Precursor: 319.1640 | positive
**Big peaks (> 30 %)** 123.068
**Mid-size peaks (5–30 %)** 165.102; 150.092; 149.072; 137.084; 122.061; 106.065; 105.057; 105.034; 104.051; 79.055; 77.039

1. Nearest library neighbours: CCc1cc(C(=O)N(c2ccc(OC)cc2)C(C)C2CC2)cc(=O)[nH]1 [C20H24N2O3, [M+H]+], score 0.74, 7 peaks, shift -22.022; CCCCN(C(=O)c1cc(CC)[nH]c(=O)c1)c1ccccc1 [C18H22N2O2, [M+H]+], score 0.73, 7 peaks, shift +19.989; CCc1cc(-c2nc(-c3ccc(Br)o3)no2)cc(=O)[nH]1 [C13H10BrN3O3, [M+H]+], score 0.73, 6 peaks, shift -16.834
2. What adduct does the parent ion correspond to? [M+H]+
3. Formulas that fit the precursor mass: C16H25F2O2P (+2.2 ppm), C15H21F3N2O2 (+3.8 ppm), C20H24ClF (+5.2 ppm), C10H22N8O2S (-6.0 ppm); 34 CHNOPSFCl formulas within 10 ppm
4. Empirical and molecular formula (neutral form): C15H21F3N2O2
5. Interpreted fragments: 165.102 C9H13N2O+, 123.068 C7H9NO+, 122.061 C7H8NO+, 106.065 C7H8N+, 105.057 C7H7N+
6. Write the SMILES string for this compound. CCc1cc(C(=O)NC(CC(C)(C)C)C(F)(F)F)cc(=O)[nH]1
7. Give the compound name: 6-ethyl-2-oxo-N-(1,1,1-trifluoro-4,4-dimethylpentan-2-yl)-1,2-dihydropyridine-4-carboxamide
8. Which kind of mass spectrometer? Bruker timsTOF Pro 2
9. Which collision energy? 60 eV
